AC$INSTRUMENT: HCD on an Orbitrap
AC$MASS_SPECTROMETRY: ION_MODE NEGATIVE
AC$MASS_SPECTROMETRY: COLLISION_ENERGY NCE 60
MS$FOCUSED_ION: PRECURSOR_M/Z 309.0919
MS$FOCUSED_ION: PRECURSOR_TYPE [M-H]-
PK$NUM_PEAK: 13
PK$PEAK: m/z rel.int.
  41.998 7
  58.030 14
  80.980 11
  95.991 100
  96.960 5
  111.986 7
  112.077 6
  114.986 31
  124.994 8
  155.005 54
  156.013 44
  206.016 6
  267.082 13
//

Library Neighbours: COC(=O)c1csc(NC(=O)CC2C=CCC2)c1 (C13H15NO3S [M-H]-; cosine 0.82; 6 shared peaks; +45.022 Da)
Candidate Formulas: C14H15F5O2 (-0.1 ppm), C12H12F2N6O2 (+0.6 ppm), C14H18N2O4S (+1.4 ppm), C7H15F5N6S (-2.4 ppm), C13H20ClFO5 (+2.7 ppm); 31 CHNOPSFCl formulas within 5 ppm
Formula: C14H18N2O4S
Neutral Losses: C2H2O (ketene) to 267.082
Diagnostic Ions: 41.998 = cyanate
Rdbe: 7
Smiles: COC(=O)c1csc(NC(=O)C2(C)CCN(C(C)=O)C2)c1
